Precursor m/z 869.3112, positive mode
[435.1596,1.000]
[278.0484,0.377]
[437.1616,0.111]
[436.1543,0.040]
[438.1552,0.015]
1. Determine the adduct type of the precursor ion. [2M+H]+
2. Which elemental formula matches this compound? C21H26N2O6S
3. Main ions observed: 278.0484 C13H12NO4S+
4. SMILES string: CS(=O)(=O)c1ccc(-c2cnc(CCC(=O)N3CCCC(CCC(=O)O)C3)o2)cc1
5. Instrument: Bruker timsTOF Pro 2
6. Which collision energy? stepped 20/40/60 eV
7. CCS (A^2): 278.4
